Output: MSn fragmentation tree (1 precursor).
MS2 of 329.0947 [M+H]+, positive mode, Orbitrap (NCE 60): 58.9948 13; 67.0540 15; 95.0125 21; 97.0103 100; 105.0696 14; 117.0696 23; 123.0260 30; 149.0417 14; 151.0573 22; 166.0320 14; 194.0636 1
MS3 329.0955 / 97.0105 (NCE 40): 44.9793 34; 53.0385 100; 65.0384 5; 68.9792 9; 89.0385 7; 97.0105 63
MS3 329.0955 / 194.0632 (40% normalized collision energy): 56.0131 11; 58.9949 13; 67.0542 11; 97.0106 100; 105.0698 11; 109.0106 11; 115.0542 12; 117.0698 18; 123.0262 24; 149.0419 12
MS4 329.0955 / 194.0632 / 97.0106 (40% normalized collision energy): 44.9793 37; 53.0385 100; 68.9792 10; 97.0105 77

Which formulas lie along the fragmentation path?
C17H17N2O3S+, minus C12H12N2O3 gives C5H5S+
C17H17N2O3S+, minus C7H5NO2 gives C10H12NOS+, minus C5H7NO gives C5H5S+
formula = C17H16N2O3S
smiles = c1(C2CCN(C(=O)c3cc(-c4ccco4)on3)CC2)cccs1
